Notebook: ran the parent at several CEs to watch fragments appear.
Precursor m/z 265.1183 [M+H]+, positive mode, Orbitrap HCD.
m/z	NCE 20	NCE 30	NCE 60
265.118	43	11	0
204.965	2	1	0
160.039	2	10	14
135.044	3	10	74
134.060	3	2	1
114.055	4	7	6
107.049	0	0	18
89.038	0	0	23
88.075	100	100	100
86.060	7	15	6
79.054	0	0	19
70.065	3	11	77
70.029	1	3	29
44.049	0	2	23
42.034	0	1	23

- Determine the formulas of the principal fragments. 160.039 C9H6NO2+, 135.044 C8H7O2+, 107.049 C7H7O+, 89.038 C7H5+, 88.075 C4H10NO+, 86.060 C4H8NO+, 79.054 C6H7+, 70.065 C4H8N+
- Formula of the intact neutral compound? C13H16N2O4
- Proposed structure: O=C(O)c1cccc(CNC(=O)N2CCOCC2)c1
